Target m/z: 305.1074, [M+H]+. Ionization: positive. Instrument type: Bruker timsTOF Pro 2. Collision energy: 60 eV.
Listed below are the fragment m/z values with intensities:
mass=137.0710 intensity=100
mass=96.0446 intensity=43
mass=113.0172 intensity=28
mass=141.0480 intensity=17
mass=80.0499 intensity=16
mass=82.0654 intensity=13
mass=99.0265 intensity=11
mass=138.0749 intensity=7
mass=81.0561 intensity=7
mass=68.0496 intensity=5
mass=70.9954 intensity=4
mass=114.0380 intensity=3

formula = C14H16N4O2S
smiles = Cc1nc(C)c(CC(=O)Nc2nc(C3CC3)cs2)c(=O)[nH]1
name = N-(4-cyclopropyl-1,3-thiazol-2-yl)-2-(2,4-dimethyl-6-oxo-1,6-dihydropyrimidin-5-yl)acetamide
